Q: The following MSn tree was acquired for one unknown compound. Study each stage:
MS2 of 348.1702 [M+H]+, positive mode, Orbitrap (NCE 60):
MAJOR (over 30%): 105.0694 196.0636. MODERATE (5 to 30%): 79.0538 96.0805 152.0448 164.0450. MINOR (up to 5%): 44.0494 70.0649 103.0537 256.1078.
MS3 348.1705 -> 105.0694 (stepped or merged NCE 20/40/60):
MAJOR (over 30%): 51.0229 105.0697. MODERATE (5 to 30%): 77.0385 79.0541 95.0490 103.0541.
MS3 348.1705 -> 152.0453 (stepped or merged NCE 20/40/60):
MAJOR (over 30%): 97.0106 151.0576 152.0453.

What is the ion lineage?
C21H22N3O2+ -(C13H13N3O2)-> C8H9+
C21H22N3O2+ -(C15H16)-> C6H6N3O2+
- Suggest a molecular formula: C21H21N3O2
- Molecular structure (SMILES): c1ccc(CCN2CC3=C(C2=O)C(c2ccccc2C)NC(=O)N3)cc1
